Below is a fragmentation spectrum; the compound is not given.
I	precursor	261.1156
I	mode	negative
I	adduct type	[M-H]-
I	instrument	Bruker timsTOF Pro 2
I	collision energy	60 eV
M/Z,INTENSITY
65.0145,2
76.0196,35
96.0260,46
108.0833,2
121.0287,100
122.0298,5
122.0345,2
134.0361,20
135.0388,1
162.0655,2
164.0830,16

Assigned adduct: [M-H]-. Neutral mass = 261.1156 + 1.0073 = 262.1229 Da.
Candidates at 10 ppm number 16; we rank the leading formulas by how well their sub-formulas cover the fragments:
C13H15FN4O -0.4 ppm, 99%
C11H20FN2O2P -6.7 ppm, 98%
C10H16F2N4O2 -4.8 ppm, 89%
C8H18N6O2S +6.4 ppm, 88%
Top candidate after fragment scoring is C13H15FN4O at -0.4 ppm with RDBE 8.
My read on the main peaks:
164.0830 C8H10N3O-, loss of C5H4FN
134.0361 C6H4N3O-, loss of C7H10FN
121.0287 C5H3N3O-, loss of C8H11FN
96.0260 C5H3FN-, loss of C8H11N3O
76.0196 C5H2N-, loss of C8H12FN3O
Substructure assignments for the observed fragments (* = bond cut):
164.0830 *C(=O)Nc1cc(CCCC)n[nH]1
134.0361 *CCc1cc(NC(*)=O)[nH]n1
121.0287 *Cc1cc(NC(*)=O)[nH]n1
96.0260 *c1cncc(F)c1
Confirmed: CCCCc1cc(NC(=O)c2cncc(F)c2)[nH]n1 (C13H15FN4O).
A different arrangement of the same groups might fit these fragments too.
